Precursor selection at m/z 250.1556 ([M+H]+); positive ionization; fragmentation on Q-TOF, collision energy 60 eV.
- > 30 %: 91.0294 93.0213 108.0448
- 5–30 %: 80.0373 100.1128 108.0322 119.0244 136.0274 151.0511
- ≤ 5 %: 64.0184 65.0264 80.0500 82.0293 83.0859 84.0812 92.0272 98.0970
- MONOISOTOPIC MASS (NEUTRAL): 249.1477
- Precursor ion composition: C13H20N3O2+
- For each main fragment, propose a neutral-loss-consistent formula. 108.0448 C6H6NO+, 93.0213 C5H3NO+, 91.0294 C5H3N2+
- State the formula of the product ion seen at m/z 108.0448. C6H6NO+
- Which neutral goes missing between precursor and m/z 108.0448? C7H14N2O
- Diagnostic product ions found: 84.0812 = tetrahydropyridinium (piperidine type)
- From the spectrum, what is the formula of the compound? C13H19N3O2
- Double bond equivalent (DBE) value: 6
- Which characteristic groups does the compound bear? methoxy; urea; pyridine; piperidine
- SMILES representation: COc1cccc(NC(=O)N2CCC(C)CC2)n1
- Any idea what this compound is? N-(6-methoxypyridin-2-yl)-4-methylpiperidine-1-carboxamide
